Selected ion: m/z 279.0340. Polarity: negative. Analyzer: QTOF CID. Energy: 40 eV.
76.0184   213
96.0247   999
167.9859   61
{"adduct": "[M-H]-", "formula": "C13H10ClFN2O2", "smiles": "COc1cc(NC(=O)c2ccncc2F)ccc1Cl"}
